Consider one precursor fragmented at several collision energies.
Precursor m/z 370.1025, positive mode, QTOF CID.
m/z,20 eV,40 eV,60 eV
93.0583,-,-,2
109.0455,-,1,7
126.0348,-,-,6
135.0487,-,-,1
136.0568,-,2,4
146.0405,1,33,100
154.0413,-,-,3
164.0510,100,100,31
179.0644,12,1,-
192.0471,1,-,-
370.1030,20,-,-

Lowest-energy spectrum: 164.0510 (C9H7FNO+) on top. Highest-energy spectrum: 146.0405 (C9H5FN+) on top.
adduct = [M+H]+
fragments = 164.0510 C9H7FNO+; 146.0405 C9H5FN+
formula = C19H16FN3O2S
smiles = C1(C(=O)Nc2ccccc2SCCC#N)CC(=O)Nc2cc(F)ccc21
